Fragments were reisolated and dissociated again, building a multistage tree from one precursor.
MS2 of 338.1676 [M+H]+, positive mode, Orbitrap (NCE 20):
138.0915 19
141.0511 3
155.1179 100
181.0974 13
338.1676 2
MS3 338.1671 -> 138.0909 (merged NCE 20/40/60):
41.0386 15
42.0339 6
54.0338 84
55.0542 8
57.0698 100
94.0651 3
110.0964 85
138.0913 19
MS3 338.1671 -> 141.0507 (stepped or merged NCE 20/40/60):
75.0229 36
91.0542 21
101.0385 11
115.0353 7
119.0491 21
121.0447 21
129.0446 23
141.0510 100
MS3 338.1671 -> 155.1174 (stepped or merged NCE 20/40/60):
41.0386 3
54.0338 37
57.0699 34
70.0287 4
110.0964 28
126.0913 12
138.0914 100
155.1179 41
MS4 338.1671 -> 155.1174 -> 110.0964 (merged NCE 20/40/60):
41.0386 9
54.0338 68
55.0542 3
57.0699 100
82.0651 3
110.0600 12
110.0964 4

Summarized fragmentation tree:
C17H22F2N3O2+ -(C9H10F2N2O)-> C8H12NO+
C17H22F2N3O2+ -(C9H15N3O2)-> C8H7F2+
C17H22F2N3O2+ -(C9H7F2NO)-> C8H15N2O+ -(CH3NO)-> C7H12N+
Q: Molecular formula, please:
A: C17H21F2N3O2
Q: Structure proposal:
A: CC(NC(=O)NCc1nc(C(C)(C)C)co1)c1cccc(F)c1F
